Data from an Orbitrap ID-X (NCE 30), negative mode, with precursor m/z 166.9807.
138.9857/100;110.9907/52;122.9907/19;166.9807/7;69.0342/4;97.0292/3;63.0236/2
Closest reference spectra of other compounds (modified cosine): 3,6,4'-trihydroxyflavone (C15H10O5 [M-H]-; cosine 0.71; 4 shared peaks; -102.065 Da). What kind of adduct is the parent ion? [M-H]-. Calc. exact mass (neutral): 167.9881. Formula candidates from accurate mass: C5H6F2S2 (+0.5 ppm), C7H4O3S (-0.8 ppm). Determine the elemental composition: C7H4O3S. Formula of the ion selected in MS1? C7H3O3S-. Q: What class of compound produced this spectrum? 1-hydroxy-2-unsubstituted benzenoids. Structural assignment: O=c1oc2cc(O)ccc2s1. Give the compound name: Tioxolone.
